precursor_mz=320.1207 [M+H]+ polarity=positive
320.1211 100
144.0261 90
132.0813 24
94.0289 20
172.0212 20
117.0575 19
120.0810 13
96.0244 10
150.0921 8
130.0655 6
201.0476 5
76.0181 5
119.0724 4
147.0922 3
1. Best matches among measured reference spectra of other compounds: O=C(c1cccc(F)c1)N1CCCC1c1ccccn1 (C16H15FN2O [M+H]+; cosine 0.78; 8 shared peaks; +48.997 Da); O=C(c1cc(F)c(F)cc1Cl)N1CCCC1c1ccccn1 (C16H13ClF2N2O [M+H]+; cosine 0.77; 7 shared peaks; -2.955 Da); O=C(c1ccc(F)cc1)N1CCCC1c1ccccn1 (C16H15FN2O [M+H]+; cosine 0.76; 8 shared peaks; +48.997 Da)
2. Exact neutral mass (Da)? 319.1132
3. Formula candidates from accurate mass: C16H15F2N3O2 (+0.6 ppm), C8H22FN5O3S2 (-4.3 ppm), C11H24ClFNO4P (+5.9 ppm), C22H13N3 (+7.8 ppm), C18H22ClNS (-8.5 ppm); 52 CHNOPSFCl formulas within 10 ppm
4. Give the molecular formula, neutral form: C16H15F2N3O2
5. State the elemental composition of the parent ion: C16H16F2N3O2+
6. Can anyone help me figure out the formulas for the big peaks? 144.0261 C6H4F2NO+, 132.0813 C9H10N+, 94.0289 C5H4NO+
7. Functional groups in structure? amide, pyridine, pyrrolidine
8. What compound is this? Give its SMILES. O=C(c1ccc(OC(F)F)cn1)N1CCC(c2ccccn2)C1
9. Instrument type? Bruker timsTOF Pro 2
10. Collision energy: 20/40/60 eV combined
11. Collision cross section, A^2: 168.3
